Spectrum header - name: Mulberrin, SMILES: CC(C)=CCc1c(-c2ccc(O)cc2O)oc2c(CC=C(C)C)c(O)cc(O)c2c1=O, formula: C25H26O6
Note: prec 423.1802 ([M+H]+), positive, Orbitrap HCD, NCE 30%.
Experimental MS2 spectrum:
+++ (30-100%): m/z 311.0553 [C17H11O6+]
++ (5-30%): m/z 367.1176 [C21H19O6+]; 423.1805 [C25H27O6+]
